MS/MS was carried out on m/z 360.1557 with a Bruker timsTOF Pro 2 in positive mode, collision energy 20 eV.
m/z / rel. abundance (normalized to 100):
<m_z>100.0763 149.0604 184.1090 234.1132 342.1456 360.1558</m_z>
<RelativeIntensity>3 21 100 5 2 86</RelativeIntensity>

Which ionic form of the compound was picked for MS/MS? [M+H]+. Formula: C18H21N3O5. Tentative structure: Cc1nnc(C2CN(C(=O)Cc3ccc4c(c3)OCCO4)CC(C)O2)o1.
